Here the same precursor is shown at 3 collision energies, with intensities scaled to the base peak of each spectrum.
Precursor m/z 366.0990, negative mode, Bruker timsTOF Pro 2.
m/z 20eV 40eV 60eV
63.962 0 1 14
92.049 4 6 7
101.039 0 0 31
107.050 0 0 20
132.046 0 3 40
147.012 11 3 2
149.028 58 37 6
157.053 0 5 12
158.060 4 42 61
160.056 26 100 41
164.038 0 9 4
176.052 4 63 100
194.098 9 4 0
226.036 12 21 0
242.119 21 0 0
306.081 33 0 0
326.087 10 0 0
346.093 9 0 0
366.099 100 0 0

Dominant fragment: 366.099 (C15H19F3NO4S-) at low energy, 176.052 (C10H7FNO-) at high energy.
Ion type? [M-H]-
Assigned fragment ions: 326.087 C15H17FNO4S-; 306.081 C15H16NO4S-; 176.052 C10H7FNO-; 149.028 C5H9O3S-; 147.012 C5H7O3S-; 107.050 C7H7O-; 101.039 C8H5-; 63.962 O2S-
Chemical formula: C15H20F3NO4S
Propose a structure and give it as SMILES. Cc1ccc(CNS(=O)(=O)CC2CCOC2)c(OCC(F)(F)F)c1
Compound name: N-{[4-methyl-2-(2,2,2-trifluoroethoxy)phenyl]methyl}-1-(oxolan-3-yl)methanesulfonamide
